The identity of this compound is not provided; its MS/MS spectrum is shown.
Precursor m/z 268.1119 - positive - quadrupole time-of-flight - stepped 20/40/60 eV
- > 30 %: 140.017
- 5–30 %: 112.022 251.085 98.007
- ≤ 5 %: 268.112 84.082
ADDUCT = [M+H]+
NEUTRAL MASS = 267.1041
NEUTRAL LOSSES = H3N (ammonia) to 251.085
FORMULA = C12H17N3O2S
SMILES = NC(=O)C1CCCCN1C(=O)CCc1nccs1
